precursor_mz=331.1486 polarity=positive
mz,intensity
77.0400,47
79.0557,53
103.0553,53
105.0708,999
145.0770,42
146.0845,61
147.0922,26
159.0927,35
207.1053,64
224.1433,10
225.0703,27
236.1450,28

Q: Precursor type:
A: [M+H]+
Q: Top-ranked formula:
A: C18H22N2O2S
Q: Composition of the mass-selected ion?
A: C18H23N2O2S+
Q: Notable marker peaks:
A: 77.0400 = phenyl
Q: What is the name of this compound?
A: 2-methanesulfonyl-N-[(3-methylphenyl)methyl]-1,2,3,4-tetrahydroisoquinolin-5-amine
Q: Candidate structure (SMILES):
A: Cc1cccc(CNc2cccc3c2CCN(S(C)(=O)=O)C3)c1
Q: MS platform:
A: Bruker timsTOF Pro 2
Q: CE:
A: 40 eV
Q: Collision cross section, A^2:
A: 177.8
